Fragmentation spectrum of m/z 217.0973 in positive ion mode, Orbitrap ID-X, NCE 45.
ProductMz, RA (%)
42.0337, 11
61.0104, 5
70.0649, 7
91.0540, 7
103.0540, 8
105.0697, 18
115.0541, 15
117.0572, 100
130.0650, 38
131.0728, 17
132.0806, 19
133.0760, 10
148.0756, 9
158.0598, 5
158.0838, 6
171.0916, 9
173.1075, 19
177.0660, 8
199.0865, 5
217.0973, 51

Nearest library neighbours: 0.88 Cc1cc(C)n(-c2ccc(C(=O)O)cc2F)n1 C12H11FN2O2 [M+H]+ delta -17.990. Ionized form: [M+H]+. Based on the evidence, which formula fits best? C12H12N2O2. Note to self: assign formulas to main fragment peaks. 199.0865 C12H11N2O+; 173.1075 C11H13N2+; 171.0916 C11H11N2+; 158.0838 C10H10N2+. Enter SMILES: Cc1cc(C)n(-c2ccc(C(=O)O)cc2)n1.
